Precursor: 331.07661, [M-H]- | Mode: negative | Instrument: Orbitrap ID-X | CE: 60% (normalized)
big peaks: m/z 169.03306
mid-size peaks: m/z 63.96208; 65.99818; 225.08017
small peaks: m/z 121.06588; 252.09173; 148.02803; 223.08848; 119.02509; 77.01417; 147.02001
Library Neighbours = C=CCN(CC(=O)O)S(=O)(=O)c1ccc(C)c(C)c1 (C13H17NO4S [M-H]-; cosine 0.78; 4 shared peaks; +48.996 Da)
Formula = C16H16N2O4S
Fragments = 169.03306 C8H9O2S-, 148.02803 C7H4N2O2-, 63.96208 O2S-
Name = 4-ETHYL-N-(3-METHYL-2-OXO-2,3-DIHYDRO-1,3-BENZOXAZOL-6-YL)BENZENE-1-SULFONAMIDE
Smiles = CCc1ccc(S(=O)(=O)Nc2ccc3c(c2)oc(=O)n3C)cc1
